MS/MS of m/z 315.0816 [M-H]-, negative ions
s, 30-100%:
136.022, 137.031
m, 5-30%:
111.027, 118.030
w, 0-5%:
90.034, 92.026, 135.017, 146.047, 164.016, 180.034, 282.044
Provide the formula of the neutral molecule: C16H16N2O3S. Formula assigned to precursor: C16H15N2O3S-. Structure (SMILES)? C1CCc2sc(NC(=O)c3cccc(OC)c3)c(C(N)=O)c21. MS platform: Bruker timsTOF Pro 2. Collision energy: 60 eV. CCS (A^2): 176.2.
